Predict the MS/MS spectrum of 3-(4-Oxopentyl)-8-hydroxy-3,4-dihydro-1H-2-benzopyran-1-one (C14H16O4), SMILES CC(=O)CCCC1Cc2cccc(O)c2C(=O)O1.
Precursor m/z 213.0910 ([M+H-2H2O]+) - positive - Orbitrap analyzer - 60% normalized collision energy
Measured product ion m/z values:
m/z 43.0177 = 100%; 128.0618 = 71%; 129.0694 = 44%; 152.0615 = 85%; 157.0644 = 62%; 165.0698 = 42%; 169.0648 = 40%.
